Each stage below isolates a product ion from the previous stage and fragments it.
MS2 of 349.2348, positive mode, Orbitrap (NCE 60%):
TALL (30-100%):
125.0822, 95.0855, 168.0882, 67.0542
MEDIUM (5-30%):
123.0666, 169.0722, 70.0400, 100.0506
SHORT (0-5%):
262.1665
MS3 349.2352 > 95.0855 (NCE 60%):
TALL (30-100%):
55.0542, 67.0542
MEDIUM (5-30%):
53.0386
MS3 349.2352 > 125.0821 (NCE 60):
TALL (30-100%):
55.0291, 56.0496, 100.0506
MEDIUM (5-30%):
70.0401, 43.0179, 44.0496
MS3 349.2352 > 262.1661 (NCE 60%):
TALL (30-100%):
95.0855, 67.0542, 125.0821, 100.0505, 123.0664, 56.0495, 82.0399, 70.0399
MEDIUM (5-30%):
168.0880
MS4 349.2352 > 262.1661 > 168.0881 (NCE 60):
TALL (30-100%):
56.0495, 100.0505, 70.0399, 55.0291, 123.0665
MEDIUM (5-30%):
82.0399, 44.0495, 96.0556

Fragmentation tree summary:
C17H29N6O2+ -(C10H18N6O2)-> C7H11+
C17H29N6O2+ -(C12H20N2O2)-> C5H9N4+
C17H29N6O2+ -(C4H9NO)-> C13H20N5O+ -(C7H10)-> C6H10N5O+
Adduct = [M+H]+
Formula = C17H28N6O2
Smiles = O=C(NCC1(N2CCOCC2)CCCCC1)N1CCn2cnnc2C1
